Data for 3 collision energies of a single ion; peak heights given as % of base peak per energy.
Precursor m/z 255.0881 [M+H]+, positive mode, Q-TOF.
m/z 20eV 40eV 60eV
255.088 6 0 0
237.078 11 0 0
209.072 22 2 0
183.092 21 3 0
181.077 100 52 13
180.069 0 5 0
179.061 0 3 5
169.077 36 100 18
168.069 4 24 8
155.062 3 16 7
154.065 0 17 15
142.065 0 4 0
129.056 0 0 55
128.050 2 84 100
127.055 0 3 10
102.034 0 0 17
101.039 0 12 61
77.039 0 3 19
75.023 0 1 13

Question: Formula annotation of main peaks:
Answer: 237.078 C13H9N4O+; 129.056 C9H7N+; 128.050 C9H6N+; 77.039 C6H5+
Question: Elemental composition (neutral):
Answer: C13H10N4O2
Question: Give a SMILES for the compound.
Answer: Cc1c(C(=O)O)nnn1-c1cccc2cccnc12
